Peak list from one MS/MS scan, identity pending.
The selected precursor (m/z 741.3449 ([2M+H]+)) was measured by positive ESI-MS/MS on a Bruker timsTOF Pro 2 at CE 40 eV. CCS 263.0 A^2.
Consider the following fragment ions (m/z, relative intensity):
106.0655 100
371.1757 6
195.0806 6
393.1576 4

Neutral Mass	370.1681
Precursor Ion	C48H45N4O4+
Fragments	371.1757 C24H23N2O2+; 195.0806 C14H11O+; 106.0655 C7H8N+
Formula	C24H22N2O2
Rdbe	15
Groups	amide, lactam, benzene ring
Smiles	CC1C(=O)Nc2ccccc2CN1C(=O)C1CC1c1ccc2ccccc2c1
